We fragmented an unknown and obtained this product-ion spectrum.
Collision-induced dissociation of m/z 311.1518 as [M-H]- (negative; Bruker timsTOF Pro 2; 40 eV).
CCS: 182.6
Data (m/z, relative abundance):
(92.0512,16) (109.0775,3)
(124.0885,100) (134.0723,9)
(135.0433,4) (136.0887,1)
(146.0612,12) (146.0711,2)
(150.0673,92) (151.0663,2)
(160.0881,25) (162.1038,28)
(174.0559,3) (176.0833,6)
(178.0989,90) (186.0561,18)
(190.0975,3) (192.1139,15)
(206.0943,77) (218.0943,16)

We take [M-H]-, so the intact neutral weighs 311.1518 + 1.0073 = 312.1591 Da.
Accurate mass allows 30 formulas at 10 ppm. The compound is C17H20N4O2 (+1.4 ppm, 10 rings plus double bonds).
Subformula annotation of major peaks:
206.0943 C10H12N3O2-, loss of C7H7N
178.0989 C9H12N3O-, loss of C8H7NO
162.1038 C9H12N3-, loss of C8H7NO2
150.0673 C7H8N3O-, loss of C10H11NO
124.0885 C6H10N3-, loss of C11H9NO2
Result: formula C17H20N4O2, SMILES CCc1[nH]nc(NC(=O)C2CC(=O)N(c3ccccc3)C2)c1C
